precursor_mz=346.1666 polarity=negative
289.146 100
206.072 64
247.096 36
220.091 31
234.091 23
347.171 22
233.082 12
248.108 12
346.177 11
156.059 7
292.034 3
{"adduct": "[M-H]-", "formula": "C20H21N5O", "fragments": "289.146 C18H17N4-, 233.082 C14H9N4-, 206.072 C13H8N3-", "groups": "amide, nitrile, benzene ring, pyridine, piperidine, imidazole", "smiles": "CNC(=O)C1CCCN(c2cc(C)c(C#N)c3nc4ccccc4n23)C1", "instrument": "Bruker timsTOF Pro 2", "collision_energy": "40 eV", "ccs": "184.6"}
